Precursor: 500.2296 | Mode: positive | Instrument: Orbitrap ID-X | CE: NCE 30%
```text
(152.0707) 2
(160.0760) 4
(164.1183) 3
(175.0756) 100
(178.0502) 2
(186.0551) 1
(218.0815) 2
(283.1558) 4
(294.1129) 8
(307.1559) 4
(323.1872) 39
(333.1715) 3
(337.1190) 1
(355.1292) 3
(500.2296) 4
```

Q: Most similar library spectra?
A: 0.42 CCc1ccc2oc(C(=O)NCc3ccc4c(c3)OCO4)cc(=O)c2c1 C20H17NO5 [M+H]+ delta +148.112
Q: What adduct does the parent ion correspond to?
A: [M+H]+
Q: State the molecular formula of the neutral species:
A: C28H29N5O4
Q: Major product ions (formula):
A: 323.1872 C19H23N4O+, 294.1129 C18H16NO3+, 175.0756 C11H11O2+
Q: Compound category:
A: Diazinanes / Piperazines
Q: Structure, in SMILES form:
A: COc1cccc2c1OC1(C)CC2NC(=O)N1c1cccc(C(=O)N2CCN(c3ccccn3)CC2)c1
